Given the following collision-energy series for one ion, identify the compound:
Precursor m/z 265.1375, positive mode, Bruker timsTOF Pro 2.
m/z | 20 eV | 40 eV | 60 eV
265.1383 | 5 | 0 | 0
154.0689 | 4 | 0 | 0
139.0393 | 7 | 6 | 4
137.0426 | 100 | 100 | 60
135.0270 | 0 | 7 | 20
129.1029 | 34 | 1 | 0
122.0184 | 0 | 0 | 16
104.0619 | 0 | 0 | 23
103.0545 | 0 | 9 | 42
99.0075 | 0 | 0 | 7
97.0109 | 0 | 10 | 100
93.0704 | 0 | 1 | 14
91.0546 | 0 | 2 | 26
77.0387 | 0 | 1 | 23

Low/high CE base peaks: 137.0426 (C8H9S+) / 97.0109 (C5H5S+).
Determine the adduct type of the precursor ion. [M+H]+
Anyone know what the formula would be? C14H20N2OS
Can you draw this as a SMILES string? CC1(NC(=O)NC2CCCc3sccc32)CCC1
What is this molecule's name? 3-(1-methylcyclobutyl)-1-(4,5,6,7-tetrahydro-1-benzothiophen-4-yl)urea
